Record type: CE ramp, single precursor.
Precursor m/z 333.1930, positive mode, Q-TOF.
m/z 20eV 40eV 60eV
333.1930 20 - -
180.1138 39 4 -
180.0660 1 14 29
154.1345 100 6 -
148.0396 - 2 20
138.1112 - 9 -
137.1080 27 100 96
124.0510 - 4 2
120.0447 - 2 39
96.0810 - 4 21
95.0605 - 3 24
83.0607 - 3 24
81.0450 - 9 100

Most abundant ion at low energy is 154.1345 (C8H16N3+); at high energy it is 81.0450 (C4H5N2+).
Give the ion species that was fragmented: [M+H]+. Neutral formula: C17H24N4O3. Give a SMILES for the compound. COC(=O)c1c(C)[nH]c(C(=O)NCc2nccn2CC(C)C)c1C.
